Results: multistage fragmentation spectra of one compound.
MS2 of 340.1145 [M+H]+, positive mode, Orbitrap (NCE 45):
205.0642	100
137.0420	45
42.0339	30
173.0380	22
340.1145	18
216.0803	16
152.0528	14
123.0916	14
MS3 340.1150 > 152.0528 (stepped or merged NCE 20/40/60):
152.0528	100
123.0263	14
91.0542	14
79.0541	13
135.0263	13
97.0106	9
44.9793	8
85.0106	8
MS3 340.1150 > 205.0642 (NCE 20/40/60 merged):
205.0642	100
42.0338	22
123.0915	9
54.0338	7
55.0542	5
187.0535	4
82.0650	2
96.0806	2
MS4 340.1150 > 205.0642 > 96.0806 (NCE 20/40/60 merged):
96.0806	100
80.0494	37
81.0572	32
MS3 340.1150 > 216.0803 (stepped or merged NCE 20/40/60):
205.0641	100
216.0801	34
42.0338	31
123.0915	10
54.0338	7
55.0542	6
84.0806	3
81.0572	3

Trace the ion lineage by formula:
C15H22N3O2S2+ -(C7H12N2O2S)-> C8H10NS+
C15H22N3O2S2+ -(C7H8S)-> C8H14N3O2S+
Formula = C15H21N3O2S2
Smiles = c1(C2CCN(S(=O)(=O)c3cn(C)c(C(C)C)n3)C2)ccsc1
